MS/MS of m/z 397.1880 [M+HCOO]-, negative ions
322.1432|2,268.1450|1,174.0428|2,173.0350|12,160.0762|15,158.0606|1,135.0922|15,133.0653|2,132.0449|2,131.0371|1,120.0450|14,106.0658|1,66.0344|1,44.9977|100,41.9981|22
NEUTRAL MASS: 352.1899
FORMULA: C20H24N4O2
FRAGMENTS: 173.0350 C9H5N2O2-, 160.0762 C10H10NO-, 135.0922 C8H11N2-, 120.0450 C7H6NO-, 41.9981 CNO-
DIAGNOSTIC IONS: 41.9981 = cyanate
SMILES: Cn1nc2c(c1CNC(=O)c1cccc(C(=O)NC3CC3)c1)CCCC2
INSTRUMENT: Orbitrap ID-X
COLLISION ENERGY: NCE 60%
